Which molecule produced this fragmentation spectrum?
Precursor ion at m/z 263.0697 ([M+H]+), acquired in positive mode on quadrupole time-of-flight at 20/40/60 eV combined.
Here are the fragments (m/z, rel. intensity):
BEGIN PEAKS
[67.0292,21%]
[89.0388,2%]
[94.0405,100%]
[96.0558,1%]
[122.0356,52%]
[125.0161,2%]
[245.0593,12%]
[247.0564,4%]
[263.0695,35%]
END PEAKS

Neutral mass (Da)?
262.0621
What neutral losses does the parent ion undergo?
H2O (water) to 245.0593
Best-fit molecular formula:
C12H11ClN4O
Substructures:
amide, aniline nitrogen, benzene ring, aryl chloride
SMILES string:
Cc1ccc(NC(=O)c2nccnc2N)cc1Cl
